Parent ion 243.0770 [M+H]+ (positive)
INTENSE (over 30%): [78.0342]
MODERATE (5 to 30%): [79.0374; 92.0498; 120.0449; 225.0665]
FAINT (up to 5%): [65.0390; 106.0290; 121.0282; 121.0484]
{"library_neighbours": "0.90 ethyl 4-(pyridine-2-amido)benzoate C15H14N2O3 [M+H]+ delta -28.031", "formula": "C13H10N2O3", "fragments": "225.0665 C13H9N2O2+, 120.0449 C7H6NO+, 106.0290 C6H4NO+, 92.0498 C6H6N+, 78.0342 C5H4N+", "rdbe": "10", "smiles": "c1(C(=O)O)ccc(NC(=O)c2ccccn2)cc1", "name": "4-(pyridine-2-amido)benzoic acid", "instrument": "Bruker timsTOF Pro 2", "collision_energy": "40 eV", "ccs": "157.8"}
